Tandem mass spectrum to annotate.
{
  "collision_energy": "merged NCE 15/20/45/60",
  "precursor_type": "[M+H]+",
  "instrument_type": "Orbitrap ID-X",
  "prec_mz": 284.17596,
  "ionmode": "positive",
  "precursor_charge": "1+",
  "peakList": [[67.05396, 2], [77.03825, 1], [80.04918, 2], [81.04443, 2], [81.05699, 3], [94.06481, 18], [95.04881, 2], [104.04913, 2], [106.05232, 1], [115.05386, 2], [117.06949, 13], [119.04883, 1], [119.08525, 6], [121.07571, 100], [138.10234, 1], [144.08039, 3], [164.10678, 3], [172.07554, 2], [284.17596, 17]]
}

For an [M+H]+ ion, the uncharged species has mass 284.17596 - 1.0073 = 283.1687 Da.
5 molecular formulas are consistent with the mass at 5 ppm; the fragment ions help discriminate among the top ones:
C17H21N3O +0.8 ppm, 100%
C7H19F2N9O +2.2 ppm, 20%
C14H22FN3O2 -3.3 ppm, 96%
C17H21N3O is favoured by the fragmentation data (+0.8 ppm; RDBE 9).
Assigned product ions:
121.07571 C7H9N2+, loss of C10H13NO
119.08525 C9H11+, loss of C8H11N3O
117.06949 C9H9+, loss of C8H13N3O
94.06481 C6H8N+, loss of C11H14N2O
These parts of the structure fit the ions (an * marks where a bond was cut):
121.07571 *C1CCCc2cn[nH]c21
119.08525 *Cc1cccc(CC)c1
117.06949 *Cc1cccc(CC)c1
Structure: CCc1cccc(CC(=O)NC2CCCc3cn[nH]c32)c1 (C17H21N3O).
